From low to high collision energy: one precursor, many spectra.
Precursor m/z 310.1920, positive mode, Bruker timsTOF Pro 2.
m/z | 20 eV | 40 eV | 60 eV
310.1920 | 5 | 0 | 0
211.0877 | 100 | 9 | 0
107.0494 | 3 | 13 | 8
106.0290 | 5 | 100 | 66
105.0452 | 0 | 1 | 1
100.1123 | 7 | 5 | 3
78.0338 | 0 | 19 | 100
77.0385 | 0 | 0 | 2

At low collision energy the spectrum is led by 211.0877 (C13H11N2O+); at high energy, 78.0338 (C5H4N+) takes over.
1. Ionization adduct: [M+H]+
2. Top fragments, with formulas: 211.0877 C13H11N2O+, 106.0290 C6H4NO+, 78.0338 C5H4N+
3. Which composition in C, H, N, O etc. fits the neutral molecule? C19H23N3O
4. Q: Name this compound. N-{4-[(2-methylpiperidin-1-yl)methyl]phenyl}pyridine-3-carboxamide
5. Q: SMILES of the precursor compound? CC1CCCCN1Cc1ccc(NC(=O)c2cccnc2)cc1
